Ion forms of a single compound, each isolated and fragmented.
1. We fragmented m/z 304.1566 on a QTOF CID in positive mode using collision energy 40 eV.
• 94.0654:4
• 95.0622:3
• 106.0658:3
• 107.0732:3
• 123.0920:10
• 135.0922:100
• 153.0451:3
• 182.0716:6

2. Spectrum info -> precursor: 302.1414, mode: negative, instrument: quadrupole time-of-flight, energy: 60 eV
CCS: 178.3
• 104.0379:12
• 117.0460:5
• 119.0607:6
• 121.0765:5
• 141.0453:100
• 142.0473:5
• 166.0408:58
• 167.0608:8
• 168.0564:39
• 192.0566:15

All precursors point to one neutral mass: 303.1493 from 304.1566 as [M+H]+; 303.1487 from 302.1414 as [M-H]-.
- Which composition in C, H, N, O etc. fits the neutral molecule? C18H17N5
- Note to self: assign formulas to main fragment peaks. from the [M-H]- precursor, 168.0564 C10H6N3-; 167.0608 C11H7N2-; 166.0408 C10H4N3-; 141.0453 C9H5N2-; 104.0379 C6H4N2-
- Which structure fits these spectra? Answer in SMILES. C1CCc2c1nn(C)c2CNc1cc(C#N)c2ccccc2n1
